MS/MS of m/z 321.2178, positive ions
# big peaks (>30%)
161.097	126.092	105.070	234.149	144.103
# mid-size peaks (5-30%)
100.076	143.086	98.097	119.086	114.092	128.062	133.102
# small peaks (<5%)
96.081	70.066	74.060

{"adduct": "[M+H]+", "formula": "C18H28N2O3", "smiles": "Cc1ccc(CCCC(=O)NCC(O)CN2CCOCC2)cc1", "instrument": "Bruker timsTOF Pro 2", "collision_energy": "40 eV", "ccs": "174.7"}
